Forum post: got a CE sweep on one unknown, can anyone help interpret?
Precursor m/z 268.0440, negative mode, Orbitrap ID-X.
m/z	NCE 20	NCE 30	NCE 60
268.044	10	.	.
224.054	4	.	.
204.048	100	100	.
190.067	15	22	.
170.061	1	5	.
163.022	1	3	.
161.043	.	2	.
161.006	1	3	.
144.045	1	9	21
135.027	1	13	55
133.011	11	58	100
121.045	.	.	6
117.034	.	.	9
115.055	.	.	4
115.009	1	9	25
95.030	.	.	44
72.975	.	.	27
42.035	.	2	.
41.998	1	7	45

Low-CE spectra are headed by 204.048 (C11H10NOS-); high-CE spectra are headed by 133.011 (C8H5S-).
{"adduct": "[M-H]-", "formula": "C12H12FNO3S", "smiles": "O=C(O)C1CSC(Cc2ccccc2F)C(=O)N1"}
